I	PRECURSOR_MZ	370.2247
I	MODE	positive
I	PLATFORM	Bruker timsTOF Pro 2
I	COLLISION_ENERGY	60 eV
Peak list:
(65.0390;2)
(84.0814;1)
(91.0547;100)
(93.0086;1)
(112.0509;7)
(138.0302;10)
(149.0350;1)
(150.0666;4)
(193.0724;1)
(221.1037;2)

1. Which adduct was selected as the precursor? [M+H]+
2. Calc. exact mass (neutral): 369.2165
3. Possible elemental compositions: C20H27N5O2 (+2.6 ppm), C12H31N7O4S (+4.3 ppm), C19H31NO6 (+6.2 ppm), C25H27N3 (-8.3 ppm), C13H32N5O5P (+9.0 ppm); 34 CHNOPSFCl formulas within 10 ppm
4. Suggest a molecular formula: C20H27N5O2
5. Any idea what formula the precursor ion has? C20H28N5O2+
6. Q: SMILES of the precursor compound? C1CC(Nc2cc(OCC)ncn2)CCN1C(=O)N(C)Cc1ccccc1
